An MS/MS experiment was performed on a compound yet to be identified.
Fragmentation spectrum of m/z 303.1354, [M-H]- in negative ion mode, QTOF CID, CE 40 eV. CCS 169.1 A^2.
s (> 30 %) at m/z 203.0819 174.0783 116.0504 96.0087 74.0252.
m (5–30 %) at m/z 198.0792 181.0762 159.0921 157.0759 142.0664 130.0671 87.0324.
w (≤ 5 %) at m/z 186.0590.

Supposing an [M-H]- ion, M works out to 303.1354 + 1.0073 = 304.1427 Da.
Q: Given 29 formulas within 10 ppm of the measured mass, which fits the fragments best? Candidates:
C9H20N8O2S -1.0 ppm, 85%
C16H20N2O4 +1.2 ppm, 100%
C10H21N6O3P +4.6 ppm, 94%
C9H17FN8O3 +6.3 ppm, 91%
C14H17FN6O -6.9 ppm, 97%
Fragments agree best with C16H20N2O4, which has 8 rings plus double bonds and a +1.2 ppm error.
Diagnostic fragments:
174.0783 C7H12NO4-, loss of C9H7N
159.0921 C10H11N2-, loss of C6H8O4
142.0664 C10H8N-, loss of C6H11NO4
130.0671 C9H8N-, loss of C7H11NO4
116.0504 C8H6N-, loss of C8H13NO4
96.0087 C4H2NO2-, loss of C12H17NO2
74.0252 C2H4NO2-, loss of C14H15NO2; glycinate
The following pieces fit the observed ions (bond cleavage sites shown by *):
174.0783 *C(NC(=O)COC(C)C)C(=O)O
159.0921 *NC(*)Cc1c[nH]c2ccccc12
142.0664 *C(*)Cc1c[nH]c2ccccc12
130.0671 *Cc1c[nH]c2ccccc12
Note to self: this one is c1ccc2c(CC(NC(=O)COC(C)C)C(=O)O)c[nH]c2c1, C16H20N2O4.
